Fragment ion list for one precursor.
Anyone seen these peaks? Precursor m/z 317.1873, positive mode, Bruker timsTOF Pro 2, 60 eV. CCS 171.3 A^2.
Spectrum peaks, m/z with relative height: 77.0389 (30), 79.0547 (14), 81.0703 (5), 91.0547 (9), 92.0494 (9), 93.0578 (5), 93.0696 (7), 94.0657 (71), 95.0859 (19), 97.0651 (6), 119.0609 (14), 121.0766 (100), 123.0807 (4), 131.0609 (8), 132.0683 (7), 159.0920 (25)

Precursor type [M+H]+; M(neutral) = 317.1873 - 1.0073 = 316.1800 Da.
Elemental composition C18H24N2O3 (+4.2 ppm, RDBE 8), picked from 26 formulas within 10 ppm.
Peak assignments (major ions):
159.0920 C10H11N2+, loss of C8H14O3
121.0766 C7H9N2+, loss of C11H16O3
119.0609 C7H7N2+, loss of C11H18O3
95.0859 C7H11+, loss of C11H14N2O3
94.0657 C6H8N+, loss of C12H17NO3
92.0494 C6H6N+, loss of C12H19NO3
91.0547 C7H7+, loss of C11H18N2O3
79.0547 C6H7+, loss of C12H18N2O3
77.0389 C6H5+, loss of C12H20N2O3; phenyl
Parts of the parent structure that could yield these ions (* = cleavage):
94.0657 *Nc1ccccc1*
92.0494 *Nc1ccccc1*
79.0547 *c1ccccc1*
77.0389 *c1ccccc1*
The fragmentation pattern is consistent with CC1CN(C(=O)CCC2CCOCC2)c2ccccc2NC1=O, formula C18H24N2O3.
